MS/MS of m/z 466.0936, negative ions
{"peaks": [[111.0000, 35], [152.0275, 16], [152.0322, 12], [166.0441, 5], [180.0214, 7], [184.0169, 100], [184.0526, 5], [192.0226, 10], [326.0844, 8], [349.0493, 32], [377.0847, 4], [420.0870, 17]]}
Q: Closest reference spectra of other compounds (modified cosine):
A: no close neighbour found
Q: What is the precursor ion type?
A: [M+HCOO]-
Q: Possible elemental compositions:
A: C15H19F3N5O2PS (+1.1 ppm), C20H21Cl2N3O3 (-1.4 ppm), C20H20ClNO7 (+6.1 ppm), C25H16N3O2P (-6.2 ppm), C14H15N9O5S (+8.8 ppm); 221 CHNOPSFCl formulas within 10 ppm
Q: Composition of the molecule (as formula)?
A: C20H21Cl2N3O3
Q: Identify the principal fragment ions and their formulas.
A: 420.0870 C20H20Cl2N3O3-, 349.0493 C17H15Cl2N2O2-, 192.0226 C10H7ClNO-, 184.0169 C8H7ClNO2-, 180.0214 C9H7ClNO-, 166.0441 C9H9ClN-, 152.0275 C8H7ClN-, 111.0000 C6H4Cl-
Q: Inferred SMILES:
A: COc1ccc(Cl)cc1C(=O)N1CCN(C(C(N)=O)c2ccc(Cl)cc2)CC1
Q: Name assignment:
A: 2-[4-(5-chloro-2-methoxybenzoyl)piperazin-1-yl]-2-(4-chlorophenyl)acetamide
Q: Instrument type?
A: Bruker timsTOF Pro 2
Q: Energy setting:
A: 40 eV
Q: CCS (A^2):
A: 210.7
